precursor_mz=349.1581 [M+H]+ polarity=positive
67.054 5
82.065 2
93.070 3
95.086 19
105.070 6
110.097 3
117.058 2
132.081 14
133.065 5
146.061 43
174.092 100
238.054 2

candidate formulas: C18H24N2O3S (+0.2 ppm), C12H25N6O2PS (+3.1 ppm), C17H29ClO3S (-5.1 ppm); 65 CHNOPSFCl formulas within 10 ppm
formula: C18H24N2O3S
fragments: 174.092 C11H12NO+; 146.061 C9H8NO+; 132.081 C9H10N+; 105.070 C8H9+; 95.086 C7H11+
smiles: CC(=O)N1CCCc2ccc(S(=O)(=O)NCC3CC=CCC3)cc21
instrument: Bruker timsTOF Pro 2
collision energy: 40 eV
ccs: 190.4
